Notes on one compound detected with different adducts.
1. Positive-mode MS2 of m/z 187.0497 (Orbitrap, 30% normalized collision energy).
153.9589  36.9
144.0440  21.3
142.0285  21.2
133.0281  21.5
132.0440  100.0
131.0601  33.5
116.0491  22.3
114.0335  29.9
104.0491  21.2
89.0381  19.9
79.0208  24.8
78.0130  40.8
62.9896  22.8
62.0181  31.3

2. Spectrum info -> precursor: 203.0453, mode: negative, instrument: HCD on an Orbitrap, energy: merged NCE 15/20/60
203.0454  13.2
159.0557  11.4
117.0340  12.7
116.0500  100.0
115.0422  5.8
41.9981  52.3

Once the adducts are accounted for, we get 204.0530 from 187.0497 as [M+H-H2O]+; 204.0526 from 203.0453 as [M-H]-.
Formula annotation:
C10H8N2O3
MS2 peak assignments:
from the [M+H-H2O]+ precursor, 144.0440 C9H6NO+, 132.0440 C8H6NO+, 131.0601 C8H7N2+, 116.0491 C8H6N+, 114.0335 C8H4N+
Structure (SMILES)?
O=C(O)C1=NNC(=O)C1c1ccccc1
